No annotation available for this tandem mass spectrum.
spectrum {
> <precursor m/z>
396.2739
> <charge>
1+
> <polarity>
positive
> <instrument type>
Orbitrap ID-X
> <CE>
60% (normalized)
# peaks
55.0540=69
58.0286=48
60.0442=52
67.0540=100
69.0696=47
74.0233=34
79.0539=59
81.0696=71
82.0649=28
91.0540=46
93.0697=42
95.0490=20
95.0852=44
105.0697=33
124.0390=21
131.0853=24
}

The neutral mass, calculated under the [M+H-2H2O]+ assumption, is 396.2739 + 35.0139 = 431.2878 Da.
Exam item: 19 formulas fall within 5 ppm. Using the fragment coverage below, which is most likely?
C22H41NO7 -1.3 ppm, 100%
C23H37N5O3 -4.4 ppm, 93%
C18H37N7O5 +5.0 ppm, 100%
Fragment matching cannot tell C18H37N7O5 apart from C22H41NO7; the correct formula is C22H41NO7 (-1.3 ppm, RDBE 3).
With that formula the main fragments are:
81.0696 C6H9+, loss of C16H29NO5
79.0539 C6H7+, loss of C16H31NO5
67.0540 C5H7+, loss of C17H31NO5
60.0442 C2H6NO+, loss of C20H32O4
55.0540 C4H7+, loss of C18H31NO5
Suggested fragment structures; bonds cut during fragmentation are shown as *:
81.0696 *C=CCCCC*
79.0539 *C=CCCCC*
67.0540 *C=CCCC*
60.0442 *NC(C)=O
Biosynthesis-based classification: Fatty acids / Sphingolipids / Sphingoid bases
The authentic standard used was Sphingofungin D, C22H41NO7, SMILES OC(CCCCCC)CCCCCCC=CC(O)C(O)C(O)C(NC(C)=O)C(=O)O.
